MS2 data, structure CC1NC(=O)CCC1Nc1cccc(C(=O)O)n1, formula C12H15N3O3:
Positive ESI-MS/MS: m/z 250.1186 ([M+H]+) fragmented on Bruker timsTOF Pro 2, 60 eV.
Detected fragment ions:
**High (> 30 %)** 93.045
**Mid (5–30 %)** 66.035,67.055,77.040,78.035,84.082,91.054,95.050,98.061,104.050,105.045,112.076,115.055,116.051,117.058,128.051,131.060,132.082,133.078,143.062
